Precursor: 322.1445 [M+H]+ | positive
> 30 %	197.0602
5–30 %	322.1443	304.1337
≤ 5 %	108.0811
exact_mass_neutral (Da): 321.1365. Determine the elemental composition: C20H19NO3. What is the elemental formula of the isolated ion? C20H20NO3+. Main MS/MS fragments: 304.1337 C20H18NO2+, 197.0602 C13H9O2+. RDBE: 12. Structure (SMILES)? C#CC1(O)CCN(C(=O)c2ccccc2Oc2ccccc2)CC1. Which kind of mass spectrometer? Bruker timsTOF Pro 2. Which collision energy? 20 eV. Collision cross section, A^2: 176.4.
